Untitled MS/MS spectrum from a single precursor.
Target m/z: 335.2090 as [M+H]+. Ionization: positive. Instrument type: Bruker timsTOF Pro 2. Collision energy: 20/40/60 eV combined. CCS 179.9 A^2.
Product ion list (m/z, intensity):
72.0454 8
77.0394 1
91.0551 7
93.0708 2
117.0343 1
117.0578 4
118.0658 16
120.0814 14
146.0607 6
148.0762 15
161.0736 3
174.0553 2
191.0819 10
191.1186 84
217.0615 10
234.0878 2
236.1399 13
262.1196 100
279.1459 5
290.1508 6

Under [M+H]+, neutral M equals 335.2090 - 1.0073 = 334.2017 Da.
With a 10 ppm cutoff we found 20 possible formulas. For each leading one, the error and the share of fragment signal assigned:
C10H26N10OS +1.6 ppm, 55%
C17H26N4O3 +3.7 ppm, 96%
C11H27N8O2P +6.8 ppm, 56%
C10H23FN10O2 +8.3 ppm, 81%
The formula C17H26N4O3 best accounts for the observed fragments, at +3.7 ppm and RDBE 7.
Subformula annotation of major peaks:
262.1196 C13H16N3O3+, loss of C4H11N
236.1399 C12H18N3O2+, loss of C5H9NO
191.1186 C11H15N2O+, loss of C6H12N2O2
191.0819 C10H11N2O2+, loss of C7H16N2O
148.0762 C9H10NO+, loss of C8H17N3O2
120.0814 C8H10N+, loss of C9H17N3O3
118.0658 C8H8N+, loss of C9H19N3O3
Substructure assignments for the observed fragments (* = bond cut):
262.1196 *C(=O)NC(=O)CNc1cc(C(=O)N(C)C)ccc1C
236.1399 *NC(=O)CNc1cc(C(=O)N(C)C)ccc1C
191.1186 *CNc1cc(C(=O)N(C)C)ccc1C
120.0814 *CNc1cc(*)ccc1C
Compound: Cc1ccc(C(=O)N(C)C)cc1NCC(=O)NC(=O)NC(C)(C)C; Formula: C17H26N4O3
